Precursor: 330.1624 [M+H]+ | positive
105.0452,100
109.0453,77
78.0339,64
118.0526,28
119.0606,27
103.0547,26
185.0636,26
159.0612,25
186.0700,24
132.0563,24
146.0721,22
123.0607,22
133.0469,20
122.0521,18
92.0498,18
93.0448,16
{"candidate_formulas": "C15H21F2N3O3 (+0.1 ppm), C18H20FN3O2 (+3.5 ppm), C16H28NO2PS (-8.2 ppm); 40 CHNOPSFCl formulas within 10 ppm", "formula": "C18H20FN3O2", "fragments": "133.0469 C9H6F+; 123.0607 C8H8F+; 119.0606 C7H7N2+; 118.0526 C7H6N2+; 109.0453 C7H6F+; 105.0452 C6H5N2+; 103.0547 C8H7+; 78.0339 C5H4N+", "diagnostic_ions": "109.0453 = fluorobenzyl", "smiles": "CCNC(=O)c1cc(N2CCOC(c3ccc(F)cc3)C2)ccn1", "instrument": "Bruker timsTOF Pro 2", "collision_energy": "60 eV", "ccs": "181.8"}
